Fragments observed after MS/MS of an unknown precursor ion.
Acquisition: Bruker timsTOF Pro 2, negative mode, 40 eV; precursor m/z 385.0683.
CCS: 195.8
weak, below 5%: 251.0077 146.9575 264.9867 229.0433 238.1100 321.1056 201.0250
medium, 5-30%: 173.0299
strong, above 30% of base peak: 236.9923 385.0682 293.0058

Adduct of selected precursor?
[M-H]-
From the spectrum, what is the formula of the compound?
C19H18N2O3S2
Compound:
N-benzyl-N-methyl-4-(thiophene-2-sulfonamido)benzamide
Connectivity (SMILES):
CN(Cc1ccccc1)C(=O)c1ccc(NS(=O)(=O)c2cccs2)cc1
